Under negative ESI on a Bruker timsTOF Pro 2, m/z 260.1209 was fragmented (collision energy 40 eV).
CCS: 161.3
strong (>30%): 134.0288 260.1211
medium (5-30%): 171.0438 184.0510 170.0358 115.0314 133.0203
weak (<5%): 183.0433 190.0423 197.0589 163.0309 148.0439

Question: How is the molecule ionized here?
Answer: [M-H]-
Question: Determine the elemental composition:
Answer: C14H16FN3O
Question: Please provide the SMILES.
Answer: O=C(c1ccc2[nH]cnc2c1F)N1CCCCCC1
Question: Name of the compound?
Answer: 5-(azepane-1-carbonyl)-4-fluoro-1H-1,3-benzodiazole
